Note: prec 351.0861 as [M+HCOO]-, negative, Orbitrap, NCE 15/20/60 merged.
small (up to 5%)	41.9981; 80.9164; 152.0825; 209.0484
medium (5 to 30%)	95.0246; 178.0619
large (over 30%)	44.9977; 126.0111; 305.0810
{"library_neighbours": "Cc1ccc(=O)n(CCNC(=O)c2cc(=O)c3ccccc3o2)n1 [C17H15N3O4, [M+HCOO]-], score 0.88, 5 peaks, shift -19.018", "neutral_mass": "306.0884", "formula": "C14H15ClN4O2", "neutral_losses": "CH2O2 (formic acid from the adduct) to 305.0810", "groups": "urea, benzene ring, aryl chloride", "smiles": "O=C(NCCCn1ncccc1=O)Nc1ccc(Cl)cc1"}
